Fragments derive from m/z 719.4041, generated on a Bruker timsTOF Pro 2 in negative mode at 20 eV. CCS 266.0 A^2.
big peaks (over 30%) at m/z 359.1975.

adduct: [2M-H]-
formula: C20H28N2O4
precursor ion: C40H55N4O8-
fragments: 359.1975 C20H27N2O4-
